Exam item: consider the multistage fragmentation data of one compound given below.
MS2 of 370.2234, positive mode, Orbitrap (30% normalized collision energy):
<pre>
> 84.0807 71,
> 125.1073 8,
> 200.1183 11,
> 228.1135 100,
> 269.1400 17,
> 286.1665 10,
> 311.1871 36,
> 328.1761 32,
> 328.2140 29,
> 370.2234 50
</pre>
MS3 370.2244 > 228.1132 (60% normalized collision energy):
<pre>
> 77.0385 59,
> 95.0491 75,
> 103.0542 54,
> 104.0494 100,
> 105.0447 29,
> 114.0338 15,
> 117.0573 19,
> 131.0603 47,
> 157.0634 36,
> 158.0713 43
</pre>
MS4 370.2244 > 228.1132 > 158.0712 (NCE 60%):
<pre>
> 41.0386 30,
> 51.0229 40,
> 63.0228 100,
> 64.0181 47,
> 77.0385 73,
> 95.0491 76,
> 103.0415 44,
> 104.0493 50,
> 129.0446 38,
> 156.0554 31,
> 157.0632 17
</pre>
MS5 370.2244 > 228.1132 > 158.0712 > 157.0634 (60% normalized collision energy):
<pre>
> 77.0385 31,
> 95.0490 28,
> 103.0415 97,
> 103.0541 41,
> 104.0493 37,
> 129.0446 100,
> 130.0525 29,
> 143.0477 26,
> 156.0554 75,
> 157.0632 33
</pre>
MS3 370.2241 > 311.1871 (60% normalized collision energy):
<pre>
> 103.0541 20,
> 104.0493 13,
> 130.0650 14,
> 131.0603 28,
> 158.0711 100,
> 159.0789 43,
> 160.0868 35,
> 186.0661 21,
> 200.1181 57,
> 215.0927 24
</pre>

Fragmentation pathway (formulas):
C20H28N5O2+ -(C7H14N2O)-> C13H14N3O+ -(C4H6O)-> C9H8N3+ -(H)-> C9H7N3+
C20H28N5O2+ -(C2H5NO)-> C18H23N4O+
Q: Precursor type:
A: [M+H]+
Q: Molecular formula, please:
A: C20H27N5O2
Q: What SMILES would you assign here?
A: CC(=O)NC1CCCN(C(=O)c2cc(C3CC3)nc3c2cnn3C(C)C)C1
